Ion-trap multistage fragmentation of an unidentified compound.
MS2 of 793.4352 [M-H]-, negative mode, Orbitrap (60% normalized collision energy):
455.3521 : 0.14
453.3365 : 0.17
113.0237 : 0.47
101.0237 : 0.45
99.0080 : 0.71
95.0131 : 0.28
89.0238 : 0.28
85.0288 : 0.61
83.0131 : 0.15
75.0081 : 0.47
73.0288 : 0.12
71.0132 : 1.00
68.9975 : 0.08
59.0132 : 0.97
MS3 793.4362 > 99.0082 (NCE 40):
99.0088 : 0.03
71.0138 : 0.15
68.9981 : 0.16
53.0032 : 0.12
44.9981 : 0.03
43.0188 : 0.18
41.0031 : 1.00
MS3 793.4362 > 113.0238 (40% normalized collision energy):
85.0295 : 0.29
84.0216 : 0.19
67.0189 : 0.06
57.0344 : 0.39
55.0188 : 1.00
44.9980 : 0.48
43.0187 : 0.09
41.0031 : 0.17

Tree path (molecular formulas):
C42H65O14- -(C38H62O11)-> C4H3O3-
C42H65O14- -(C37H60O11)-> C5H5O3-
Which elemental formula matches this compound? C42H66O14. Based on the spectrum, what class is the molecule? Lipids and lipid-like molecules / Prenol lipids. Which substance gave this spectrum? Zingibroside R1. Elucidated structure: OC1C(OC2C(OC3CCC4(C)C(CCC5(C)C4CC=C4C6CC(C)(C)CCC6(C(=O)O)CCC45C)C3(C)C)OC(C(=O)O)C(O)C2O)OC(CO)C(O)C1O. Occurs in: Hedera taurica, Panax japonicus.
